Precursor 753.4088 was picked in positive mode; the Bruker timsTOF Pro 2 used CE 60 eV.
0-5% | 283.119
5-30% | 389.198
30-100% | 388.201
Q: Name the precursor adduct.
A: [2M+Na]+
Q: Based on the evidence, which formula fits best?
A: C22H27N3O2
Q: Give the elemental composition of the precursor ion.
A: C44H54N6NaO4+
